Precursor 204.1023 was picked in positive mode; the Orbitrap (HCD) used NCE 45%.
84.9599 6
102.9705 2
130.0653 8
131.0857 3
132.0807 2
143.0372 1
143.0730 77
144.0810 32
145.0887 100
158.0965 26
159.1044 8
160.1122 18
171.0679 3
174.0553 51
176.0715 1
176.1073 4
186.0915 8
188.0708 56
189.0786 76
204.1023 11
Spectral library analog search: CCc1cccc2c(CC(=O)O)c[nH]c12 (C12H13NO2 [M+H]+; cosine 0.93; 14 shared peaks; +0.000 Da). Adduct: [M+H]+. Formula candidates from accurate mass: C5H13N7S (-1.4 ppm), C12H13NO2 (+1.9 ppm), C9H14FNO3 (-3.7 ppm). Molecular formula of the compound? C12H13NO2. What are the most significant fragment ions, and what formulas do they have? 189.0786 C11H11NO2+, 188.0708 C11H10NO2+, 174.0553 C10H8NO2+, 145.0887 C10H11N+, 143.0730 C10H9N+. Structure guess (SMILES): CC1=Nc2cccc(C(=O)O)c2C1(C)C.
